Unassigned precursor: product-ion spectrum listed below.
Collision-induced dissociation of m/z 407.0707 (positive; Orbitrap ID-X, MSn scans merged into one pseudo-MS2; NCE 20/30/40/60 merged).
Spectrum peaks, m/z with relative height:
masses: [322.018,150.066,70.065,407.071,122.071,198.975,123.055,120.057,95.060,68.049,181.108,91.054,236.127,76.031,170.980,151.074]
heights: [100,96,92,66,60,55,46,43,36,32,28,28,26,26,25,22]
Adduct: [M+H]+
Formula: C17H19BrN4O3
Groups: amide; benzene ring; pyrazole; aryl bromide
Smiles: c1nn(CC(=O)NC2CC2)cc1NC(=O)C(C)Oc1ccc(Br)cc1
